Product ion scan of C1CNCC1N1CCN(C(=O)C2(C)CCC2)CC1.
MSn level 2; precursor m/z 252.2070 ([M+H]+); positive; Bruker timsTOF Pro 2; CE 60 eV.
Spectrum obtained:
m/z | 117.0576 | 115.0564 | 114.0896 | 112.0771 | 108.0803 | 106.0643 | 97.0767 | 96.0830 | 94.0664 | 87.0920 | 84.0680 | 83.0607 | 82.0679 | 79.0546 | 70.0658 | 69.0700 | 68.0510 | 67.0533
Abund | 6 | 7 | 7 | 34 | 6 | 6 | 8 | 9 | 8 | 12 | 28 | 39 | 5 | 6 | 33 | 100 | 7 | 6
label | C8H7N+ | - | C6H12NO+ | C6H10NO+ | C7H10N+ | C7H8N+ | C5H9N2+ | - | C6H8N+ | C4H11N2+ | C4H8N2+ | C4H7N2+ | - | C6H7+ | C4H8N+ | C5H9+ | C4H6N+ | C5H7+
